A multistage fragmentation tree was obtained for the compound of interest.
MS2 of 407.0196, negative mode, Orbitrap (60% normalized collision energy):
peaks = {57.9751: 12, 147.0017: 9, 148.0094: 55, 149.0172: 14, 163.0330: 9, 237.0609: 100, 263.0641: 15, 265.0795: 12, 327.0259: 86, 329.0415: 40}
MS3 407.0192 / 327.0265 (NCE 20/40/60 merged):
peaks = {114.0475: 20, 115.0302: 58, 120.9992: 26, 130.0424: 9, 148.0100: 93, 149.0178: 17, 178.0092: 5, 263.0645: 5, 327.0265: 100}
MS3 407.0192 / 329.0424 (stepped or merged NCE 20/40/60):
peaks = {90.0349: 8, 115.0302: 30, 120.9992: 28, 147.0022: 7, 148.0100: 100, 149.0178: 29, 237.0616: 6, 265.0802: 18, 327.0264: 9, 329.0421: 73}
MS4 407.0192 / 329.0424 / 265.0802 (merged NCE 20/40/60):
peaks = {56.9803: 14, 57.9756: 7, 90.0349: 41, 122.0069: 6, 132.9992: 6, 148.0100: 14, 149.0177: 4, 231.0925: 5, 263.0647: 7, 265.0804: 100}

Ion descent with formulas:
C17H15N2O4S3-, minus CH4O2S gives C16H11N2O2S2-
C17H15N2O4S3-, minus CH2O2S gives C16H13N2O2S2-
Q: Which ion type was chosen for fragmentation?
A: [M-H]-
Q: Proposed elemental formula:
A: C17H16N2O4S3
Q: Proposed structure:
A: CS(=O)(=O)c1nc2ccc(NS(=O)(=O)c3ccc4c(c3)CCC4)cc2s1
